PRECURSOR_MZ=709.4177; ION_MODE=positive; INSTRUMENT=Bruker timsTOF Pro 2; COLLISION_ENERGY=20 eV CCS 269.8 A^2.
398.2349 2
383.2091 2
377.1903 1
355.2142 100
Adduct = [2M+H]+
Formula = C20H26N4O2
